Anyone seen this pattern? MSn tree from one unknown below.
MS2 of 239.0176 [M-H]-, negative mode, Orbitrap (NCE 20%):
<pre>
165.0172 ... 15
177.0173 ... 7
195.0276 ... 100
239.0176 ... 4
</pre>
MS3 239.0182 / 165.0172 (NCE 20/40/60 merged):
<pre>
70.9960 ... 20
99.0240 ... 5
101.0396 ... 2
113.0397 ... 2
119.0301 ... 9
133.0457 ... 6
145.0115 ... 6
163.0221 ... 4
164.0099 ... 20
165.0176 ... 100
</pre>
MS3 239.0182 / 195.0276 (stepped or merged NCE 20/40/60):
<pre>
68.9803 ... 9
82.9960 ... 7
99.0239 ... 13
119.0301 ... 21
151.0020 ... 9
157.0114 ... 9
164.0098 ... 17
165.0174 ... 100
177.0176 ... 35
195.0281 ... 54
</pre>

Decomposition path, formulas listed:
C11H8FO3S-, minus C2H2O3 gives C9H6FS-
C11H8FO3S-, minus CO2 gives C10H8FOS-
1. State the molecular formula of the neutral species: C11H9FO3S
2. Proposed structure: O=C(O)c1sc2cccc(F)c2c1COC
